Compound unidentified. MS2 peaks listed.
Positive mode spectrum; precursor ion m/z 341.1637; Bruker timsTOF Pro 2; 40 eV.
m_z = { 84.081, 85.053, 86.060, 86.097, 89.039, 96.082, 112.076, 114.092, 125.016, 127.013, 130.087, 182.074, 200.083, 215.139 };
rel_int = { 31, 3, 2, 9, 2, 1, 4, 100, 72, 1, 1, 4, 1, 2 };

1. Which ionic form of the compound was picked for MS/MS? [M+H]+
2. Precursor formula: C17H26ClN2O3+
3. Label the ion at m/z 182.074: C10H13ClN+
4. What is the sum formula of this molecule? C17H25ClN2O3
5. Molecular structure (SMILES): C(c1cccc(Cl)c1)N(CCCO)C(=O)C1CN(CC)CCO1
